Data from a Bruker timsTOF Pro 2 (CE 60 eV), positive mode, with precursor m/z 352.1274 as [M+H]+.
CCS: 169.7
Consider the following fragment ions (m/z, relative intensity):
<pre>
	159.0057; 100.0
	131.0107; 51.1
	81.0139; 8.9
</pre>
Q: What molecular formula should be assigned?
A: C17H16F3N3O2
Q: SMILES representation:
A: Cc1noc(C23CCCC2CN(C(=O)c2c(F)ccc(F)c2F)C3)n1
